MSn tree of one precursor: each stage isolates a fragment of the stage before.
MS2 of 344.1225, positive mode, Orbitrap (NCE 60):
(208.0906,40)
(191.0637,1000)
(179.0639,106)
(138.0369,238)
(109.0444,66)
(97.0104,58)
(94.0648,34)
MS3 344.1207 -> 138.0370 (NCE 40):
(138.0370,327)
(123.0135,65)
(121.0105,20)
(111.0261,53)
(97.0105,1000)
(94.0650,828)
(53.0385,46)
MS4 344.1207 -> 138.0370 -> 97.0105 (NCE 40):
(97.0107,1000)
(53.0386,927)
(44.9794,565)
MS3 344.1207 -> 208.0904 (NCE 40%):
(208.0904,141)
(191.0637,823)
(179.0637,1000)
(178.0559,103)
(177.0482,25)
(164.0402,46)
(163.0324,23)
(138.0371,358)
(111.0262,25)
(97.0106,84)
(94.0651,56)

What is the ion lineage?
C18H19FN3OS+ -(C8H5FO)-> C10H14N3S+
- Which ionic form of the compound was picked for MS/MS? [M+H]+
- Give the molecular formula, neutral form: C18H18FN3OS
- Deduced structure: Cn1cc(-c2cccs2)nc1CCNC(=O)Cc1ccc(F)cc1
